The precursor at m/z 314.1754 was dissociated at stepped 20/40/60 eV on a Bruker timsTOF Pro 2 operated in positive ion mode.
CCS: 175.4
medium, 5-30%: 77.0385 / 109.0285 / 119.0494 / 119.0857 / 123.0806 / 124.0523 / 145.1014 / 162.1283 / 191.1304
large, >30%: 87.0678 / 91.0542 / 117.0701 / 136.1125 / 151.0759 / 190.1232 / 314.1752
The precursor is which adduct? [M+H]+. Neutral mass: 313.1678. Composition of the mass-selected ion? C19H24NO3+. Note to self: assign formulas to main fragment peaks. 151.0759 C9H11O2+, 136.1125 C9H14N+, 117.0701 C9H9+, 91.0542 C7H7+, 87.0678 C4H9NO+. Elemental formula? C19H23NO3. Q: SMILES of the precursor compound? COc1ccc(OC(C)C(=O)NCCCc2ccccc2)cc1.
